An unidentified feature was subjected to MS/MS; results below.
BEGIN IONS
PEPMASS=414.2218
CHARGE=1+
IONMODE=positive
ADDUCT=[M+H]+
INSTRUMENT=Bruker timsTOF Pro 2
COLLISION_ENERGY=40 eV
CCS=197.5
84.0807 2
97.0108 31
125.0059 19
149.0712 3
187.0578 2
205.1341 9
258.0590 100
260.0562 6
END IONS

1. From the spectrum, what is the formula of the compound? C23H31N3O2S
2. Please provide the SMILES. C1CCN(Cc2ccc(C(=O)NCc3cccc(C(=O)NC(C)CC)c3)s2)CC1
